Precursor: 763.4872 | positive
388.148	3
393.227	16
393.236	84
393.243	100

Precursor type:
[2M+Na]+
Composition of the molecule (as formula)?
C20H30N6O
Which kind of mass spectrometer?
Bruker timsTOF Pro 2
CE:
20/40/60 eV combined
Collision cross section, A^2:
276.8
